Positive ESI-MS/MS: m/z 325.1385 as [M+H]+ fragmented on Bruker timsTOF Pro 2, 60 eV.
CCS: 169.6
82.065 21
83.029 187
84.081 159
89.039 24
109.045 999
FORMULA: C16H21FN2O2S
GROUPS: amide; thioether; benzene ring; piperidine; aryl fluoride
SMILES: CC(=O)N1CCC(NC(=O)CSCc2cccc(F)c2)CC1
